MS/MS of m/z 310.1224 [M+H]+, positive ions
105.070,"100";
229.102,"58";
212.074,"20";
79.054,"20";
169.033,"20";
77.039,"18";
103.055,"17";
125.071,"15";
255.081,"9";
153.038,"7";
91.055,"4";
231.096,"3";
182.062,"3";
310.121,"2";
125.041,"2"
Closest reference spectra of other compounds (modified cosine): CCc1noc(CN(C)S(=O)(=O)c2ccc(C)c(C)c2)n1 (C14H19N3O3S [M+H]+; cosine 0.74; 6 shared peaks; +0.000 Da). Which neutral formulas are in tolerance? C14H19N3O3S (+1.3 ppm), C11H17F6NO2 (-4.0 ppm), C12H16FN7S (-6.7 ppm); 38 CHNOPSFCl formulas within 10 ppm. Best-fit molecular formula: C14H19N3O3S. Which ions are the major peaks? 229.102 C10H17N2O2S+, 212.074 C10H14NO2S+, 169.033 C8H9O2S+, 105.070 C8H9+, 77.039 C6H5+. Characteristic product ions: 77.039 = phenyl. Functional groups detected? sulfonamide, urea, benzene ring, alkyne. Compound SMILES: C#CCNC(=O)NCCNS(=O)(=O)c1cc(C)ccc1C. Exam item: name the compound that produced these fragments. 1-[2-(2,5-dimethylbenzenesulfonamido)ethyl]-3-(prop-2-yn-1-yl)urea. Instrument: Bruker timsTOF Pro 2. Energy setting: 20/40/60 eV combined. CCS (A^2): 171.0.
